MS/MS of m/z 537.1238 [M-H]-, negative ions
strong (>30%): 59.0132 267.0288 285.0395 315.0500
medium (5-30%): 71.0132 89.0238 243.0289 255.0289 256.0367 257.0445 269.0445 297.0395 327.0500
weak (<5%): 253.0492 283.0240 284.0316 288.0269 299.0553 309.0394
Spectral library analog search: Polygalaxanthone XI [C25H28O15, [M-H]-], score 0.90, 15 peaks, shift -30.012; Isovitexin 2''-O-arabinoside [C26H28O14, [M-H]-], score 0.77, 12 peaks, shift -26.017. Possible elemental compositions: C19H32Cl2F3N4O2PS (-0.4 ppm), C24H29Cl2N4O4P (+1.4 ppm), C24H26O14 (-2.2 ppm), C21H27ClN8O3S2 (-4.7 ppm); 332 CHNOPSFCl formulas within 5 ppm. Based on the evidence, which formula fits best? C24H26O14. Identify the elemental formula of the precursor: C24H25O14-. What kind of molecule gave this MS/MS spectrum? Organoheterocyclic compounds > Benzopyrans. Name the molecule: Sibiricaxanthone B. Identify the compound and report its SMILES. O=c1c2cc(O)ccc2oc2cc(O)c(C3OC(CO)C(O)C(O)C3OC3OCC(O)(CO)C3O)c(O)c12. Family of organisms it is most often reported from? Polygalaceae. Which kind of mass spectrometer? Orbitrap ID-X. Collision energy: NCE 60.
